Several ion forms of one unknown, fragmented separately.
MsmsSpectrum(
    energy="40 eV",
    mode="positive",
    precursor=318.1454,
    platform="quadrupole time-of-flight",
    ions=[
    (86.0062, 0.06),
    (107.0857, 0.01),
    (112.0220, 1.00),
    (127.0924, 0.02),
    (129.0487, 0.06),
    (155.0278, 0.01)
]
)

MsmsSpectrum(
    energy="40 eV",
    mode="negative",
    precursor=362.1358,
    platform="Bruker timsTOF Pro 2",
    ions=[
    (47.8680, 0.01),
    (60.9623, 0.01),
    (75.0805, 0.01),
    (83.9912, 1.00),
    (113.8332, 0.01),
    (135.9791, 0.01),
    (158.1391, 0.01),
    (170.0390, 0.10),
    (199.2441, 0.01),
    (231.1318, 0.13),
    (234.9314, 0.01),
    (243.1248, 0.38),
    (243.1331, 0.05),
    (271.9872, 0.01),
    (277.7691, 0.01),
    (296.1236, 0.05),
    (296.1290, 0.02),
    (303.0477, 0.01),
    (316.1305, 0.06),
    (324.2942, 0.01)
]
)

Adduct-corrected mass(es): 317.1381 from 318.1454 as [M+H]+, 317.1376 from 362.1358 as [M+HCOO]-.
1. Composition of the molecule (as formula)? C14H21F2N3OS
2. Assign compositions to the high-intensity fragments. from the [M+HCOO]- precursor, 316.1305 C14H20F2N3OS-; 296.1236 C14H19FN3OS-; 231.1318 C11H17F2N2O-; 170.0390 C6H8N3OS-; 83.9912 C3H2NS-
3. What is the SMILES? CC(NC(=O)NC(C)C1CCC(F)(F)CC1)c1nccs1
